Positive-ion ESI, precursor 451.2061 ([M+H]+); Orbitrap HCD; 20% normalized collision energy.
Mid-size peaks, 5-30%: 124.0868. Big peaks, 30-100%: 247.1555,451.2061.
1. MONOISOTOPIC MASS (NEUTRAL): 450.1991
2. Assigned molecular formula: C21H25F3N6O2
3. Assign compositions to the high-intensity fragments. 247.1555 C13H19N4O+
4. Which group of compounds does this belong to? Organoheterocyclic compounds > Pyridopyrimidines
5. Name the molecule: Leniolisib
6. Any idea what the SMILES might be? CCC(=O)N1CCC(Nc2ncnc3c2CN(c2cnc(OC)c(C(F)(F)F)c2)CC3)C1
